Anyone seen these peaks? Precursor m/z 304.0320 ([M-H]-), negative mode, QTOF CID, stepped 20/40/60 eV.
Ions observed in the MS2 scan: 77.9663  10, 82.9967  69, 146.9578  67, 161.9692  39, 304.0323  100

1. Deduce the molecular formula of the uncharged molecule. C11H15NO5S2
2. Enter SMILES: O=C(O)C(NS(=O)(=O)c1cccs1)C1CCOCC1
